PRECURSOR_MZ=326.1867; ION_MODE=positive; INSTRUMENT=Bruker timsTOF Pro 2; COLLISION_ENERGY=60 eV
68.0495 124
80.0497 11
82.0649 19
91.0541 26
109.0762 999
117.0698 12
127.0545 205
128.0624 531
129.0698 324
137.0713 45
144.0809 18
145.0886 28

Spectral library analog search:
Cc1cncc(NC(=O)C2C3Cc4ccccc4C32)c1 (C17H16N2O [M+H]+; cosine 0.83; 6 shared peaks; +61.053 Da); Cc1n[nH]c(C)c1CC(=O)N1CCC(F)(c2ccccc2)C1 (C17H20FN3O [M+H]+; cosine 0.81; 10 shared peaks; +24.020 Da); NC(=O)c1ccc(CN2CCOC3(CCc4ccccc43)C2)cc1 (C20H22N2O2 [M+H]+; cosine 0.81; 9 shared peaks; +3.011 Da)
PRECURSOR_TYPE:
[M+H]+
Which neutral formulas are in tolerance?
C19H23N3O2 (+1.2 ppm), C16H24FN3O3 (-2.3 ppm), C17H28NO3P (-3.9 ppm), C15H29ClFNO3 (-7.9 ppm), C15H19N9 (+9.5 ppm); 28 CHNOPSFCl formulas within 10 ppm
Based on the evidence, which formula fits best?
C19H23N3O2
Anyone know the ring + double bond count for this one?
10
Annotation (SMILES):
Cc1n[nH]c(C)c1CC(=O)N1CCOC2(CCc3ccccc32)C1
